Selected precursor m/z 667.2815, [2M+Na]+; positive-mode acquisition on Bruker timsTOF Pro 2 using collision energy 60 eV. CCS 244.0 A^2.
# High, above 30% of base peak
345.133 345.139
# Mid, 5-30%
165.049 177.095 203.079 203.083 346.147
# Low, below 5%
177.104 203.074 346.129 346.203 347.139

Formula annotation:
C15H22N4O2S
Which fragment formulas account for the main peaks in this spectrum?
203.079 C9H12N2NaO2+
What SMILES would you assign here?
N(CC1CC(=O)N(C2CC2)C1)C(=O)NCc1csc(CC)n1
